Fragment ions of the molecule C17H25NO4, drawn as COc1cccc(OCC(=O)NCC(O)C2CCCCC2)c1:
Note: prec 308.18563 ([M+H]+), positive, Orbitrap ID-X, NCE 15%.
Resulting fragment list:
ProductMz, Abundance %, Annotation
290.17514, 100, C17H24NO3+
182.08130, 25, C9H12NO3+
308.18579, 22, C17H26NO4+
194.08122, 15, C10H12NO3+
165.05476, 8, C9H9O3+
109.10120, 7, C8H13+
126.12772, 6, C8H16N+
137.05998, 3, C8H9O2+
